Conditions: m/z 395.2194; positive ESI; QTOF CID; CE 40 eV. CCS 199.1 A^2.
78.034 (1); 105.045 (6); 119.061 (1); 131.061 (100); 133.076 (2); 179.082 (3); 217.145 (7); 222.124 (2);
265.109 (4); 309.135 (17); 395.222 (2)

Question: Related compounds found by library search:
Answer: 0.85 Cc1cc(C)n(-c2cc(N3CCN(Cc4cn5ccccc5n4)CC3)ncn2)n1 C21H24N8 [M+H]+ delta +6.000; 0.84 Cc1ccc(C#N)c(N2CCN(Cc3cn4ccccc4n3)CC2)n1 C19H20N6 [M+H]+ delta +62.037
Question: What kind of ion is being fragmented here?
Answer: [M+H]+
Question: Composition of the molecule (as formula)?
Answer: C21H26N6O2
Question: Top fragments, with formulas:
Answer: 217.145 C12H17N4+; 131.061 C8H7N2+; 105.045 C6H5N2+
Question: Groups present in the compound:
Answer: amide; tertiary amine; pyridine; piperazine; imidazole; pyrazole
Question: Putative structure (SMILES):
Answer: CC1Cc2c(C(=O)N3CCN(Cc4cn5ccccc5n4)CC3)n[nH]c2C(C)O1
